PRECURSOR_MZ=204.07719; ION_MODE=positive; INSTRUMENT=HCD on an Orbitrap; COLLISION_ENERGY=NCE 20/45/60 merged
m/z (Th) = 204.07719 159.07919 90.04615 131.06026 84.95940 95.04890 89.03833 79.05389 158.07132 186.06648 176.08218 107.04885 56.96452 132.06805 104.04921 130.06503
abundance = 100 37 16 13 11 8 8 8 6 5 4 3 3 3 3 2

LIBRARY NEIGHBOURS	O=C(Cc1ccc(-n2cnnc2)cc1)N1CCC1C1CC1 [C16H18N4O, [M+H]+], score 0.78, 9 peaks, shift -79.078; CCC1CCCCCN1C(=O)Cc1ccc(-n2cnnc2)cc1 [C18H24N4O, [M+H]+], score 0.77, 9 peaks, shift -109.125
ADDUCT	[M+H]+
NEUTRAL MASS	203.0695
FORMULA	C10H9N3O2
FRAGMENTS	186.06648 C10H8N3O+, 176.08218 C9H10N3O+, 159.07919 C9H9N3+, 158.07132 C9H8N3+, 107.04885 C7H7O+, 90.04615 C7H6+, 89.03833 C7H5+, 79.05389 C6H7+
SMILES	n1cn(-c2ccc(CC(=O)O)cc2)cn1
